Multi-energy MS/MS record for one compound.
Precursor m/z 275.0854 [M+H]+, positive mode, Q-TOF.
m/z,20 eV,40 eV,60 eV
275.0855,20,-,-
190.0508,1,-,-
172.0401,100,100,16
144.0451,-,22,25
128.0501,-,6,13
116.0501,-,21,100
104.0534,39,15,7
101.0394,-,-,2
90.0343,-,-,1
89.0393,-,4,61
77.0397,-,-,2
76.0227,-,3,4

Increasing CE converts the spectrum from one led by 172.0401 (C10H6NO2+) to one led by 116.0501 (C8H6N+).
FRAGMENTS: 172.0401 C10H6NO2+; 144.0451 C9H6NO+; 128.0501 C9H6N+; 116.0501 C8H6N+; 104.0534 C4H10NS+
FORMULA: C14H14N2O2S
SMILES: O=C(c1c[nH]c2ccccc2c1=O)N1CCSCC1
